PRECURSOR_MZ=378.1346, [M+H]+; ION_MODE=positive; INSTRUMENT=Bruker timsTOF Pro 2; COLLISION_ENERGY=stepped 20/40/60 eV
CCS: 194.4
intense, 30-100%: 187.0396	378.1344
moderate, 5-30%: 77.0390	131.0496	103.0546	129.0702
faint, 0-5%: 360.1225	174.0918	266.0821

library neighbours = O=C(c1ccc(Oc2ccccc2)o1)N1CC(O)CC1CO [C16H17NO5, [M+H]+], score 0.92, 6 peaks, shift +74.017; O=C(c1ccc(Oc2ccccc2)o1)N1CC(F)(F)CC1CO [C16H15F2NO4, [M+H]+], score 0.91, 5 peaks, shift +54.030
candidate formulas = C22H19NO5 (+2.7 ppm), C11H19N7O8 (-5.8 ppm), C18H15N7O3 (+9.8 ppm); 108 CHNOPSFCl formulas within 10 ppm
formula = C22H19NO5
fragments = 187.0396 C11H7O3+; 131.0496 C9H7O+; 129.0702 C10H9+; 103.0546 C8H7+; 77.0390 C6H5+
diagnostic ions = 77.0390 = phenyl
rdbe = 14
smiles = O=C(O)C1CN(C(=O)c2ccc(Oc3ccccc3)o2)CC1c1ccccc1
